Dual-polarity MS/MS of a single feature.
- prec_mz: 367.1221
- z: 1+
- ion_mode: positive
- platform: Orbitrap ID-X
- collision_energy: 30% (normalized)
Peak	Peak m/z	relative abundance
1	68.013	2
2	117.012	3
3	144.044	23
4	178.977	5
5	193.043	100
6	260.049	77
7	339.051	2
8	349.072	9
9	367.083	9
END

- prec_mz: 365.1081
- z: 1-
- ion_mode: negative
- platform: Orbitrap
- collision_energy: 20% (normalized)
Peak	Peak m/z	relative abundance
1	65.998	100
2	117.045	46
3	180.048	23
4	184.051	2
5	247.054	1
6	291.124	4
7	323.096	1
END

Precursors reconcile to 366.1148 from 367.1221 as [M+H]+; 366.1154 from 365.1081 as [M-H]-.
1. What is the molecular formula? C19H18N4O2S
2. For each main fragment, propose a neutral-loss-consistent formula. from the [M-H]- precursor, 180.048 C9H10NOS-
3. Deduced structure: Cc1ccc(NC(=O)CSc2nc(=O)cc(N)n2-c2ccccc2)cc1
